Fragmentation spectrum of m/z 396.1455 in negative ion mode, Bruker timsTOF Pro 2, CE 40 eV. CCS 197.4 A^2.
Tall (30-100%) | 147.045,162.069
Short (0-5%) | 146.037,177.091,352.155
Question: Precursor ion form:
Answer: [M-H]-
Question: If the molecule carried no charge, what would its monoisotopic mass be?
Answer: 397.1525
Question: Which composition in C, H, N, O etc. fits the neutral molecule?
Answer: C22H23NO6
Question: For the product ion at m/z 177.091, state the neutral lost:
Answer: C11H9NO4
Question: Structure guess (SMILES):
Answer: COc1cc2c(cc1OC)C(CC(=O)O)N(C(=O)c1ccc3c(c1)CCO3)CC2
